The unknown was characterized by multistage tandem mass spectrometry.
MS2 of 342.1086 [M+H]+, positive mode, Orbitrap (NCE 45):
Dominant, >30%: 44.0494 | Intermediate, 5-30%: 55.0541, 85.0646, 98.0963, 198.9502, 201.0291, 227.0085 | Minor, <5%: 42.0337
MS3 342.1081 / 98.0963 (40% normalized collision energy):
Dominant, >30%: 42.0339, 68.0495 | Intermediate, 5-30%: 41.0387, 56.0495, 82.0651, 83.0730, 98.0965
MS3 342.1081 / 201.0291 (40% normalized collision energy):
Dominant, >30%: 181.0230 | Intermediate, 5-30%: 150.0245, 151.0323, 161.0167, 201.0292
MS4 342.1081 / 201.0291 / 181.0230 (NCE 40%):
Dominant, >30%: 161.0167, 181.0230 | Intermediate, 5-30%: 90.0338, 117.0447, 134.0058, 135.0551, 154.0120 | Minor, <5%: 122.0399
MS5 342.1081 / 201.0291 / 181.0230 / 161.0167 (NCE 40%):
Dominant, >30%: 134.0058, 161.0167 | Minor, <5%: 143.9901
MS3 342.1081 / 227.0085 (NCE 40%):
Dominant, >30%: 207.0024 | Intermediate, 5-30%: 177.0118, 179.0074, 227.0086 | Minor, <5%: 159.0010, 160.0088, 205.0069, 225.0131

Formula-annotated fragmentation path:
C15H18F2N3O2S+, minus C9H6F2N2O2S gives C6H12N+
C15H18F2N3O2S+, minus C7H11NO2 gives C8H7F2N2S+, minus FH gives C8H6FN2S+, minus FH gives C8H5N2S+
C15H18F2N3O2S+, minus C6H13NO gives C9H5F2N2OS+
FORMULA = C15H17F2N3O2S
SMILES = CN(CC1(C)COC1)C(=O)Nc1cccc2nc(C(F)F)sc12
NAME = 1-[2-(difluoromethyl)-1,3-benzothiazol-7-yl]-3-methyl-3-[(3-methyloxetan-3-yl)methyl]urea
